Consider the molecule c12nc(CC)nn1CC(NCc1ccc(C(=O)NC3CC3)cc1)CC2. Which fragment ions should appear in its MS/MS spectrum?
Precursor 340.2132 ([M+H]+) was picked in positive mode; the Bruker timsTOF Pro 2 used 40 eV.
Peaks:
>30%: 129.0703 [C10H9+], 132.0448 [C8H6NO+], 146.0971 [C10H12N+], 150.1032 [C8H12N3+]
5-30%: 105.0576 [C7H7N+], 118.0418 [C6H4N3+], 174.0920 [C11H12NO+], 283.1558 [C16H19N4O+]
